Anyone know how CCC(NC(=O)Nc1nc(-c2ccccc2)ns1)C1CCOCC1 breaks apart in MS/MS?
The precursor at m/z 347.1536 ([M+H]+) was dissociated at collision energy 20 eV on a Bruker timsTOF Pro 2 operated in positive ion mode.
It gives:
127.1126 : 4 C8H15O+; 144.1392 : 18 C8H18NO+; 178.0442 : 100 C8H8N3S+; 180.0401 : 6; 204.0231 : 27 C9H6N3OS+; 347.1545 : 27 C17H23N4O2S+
CCS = 189.4
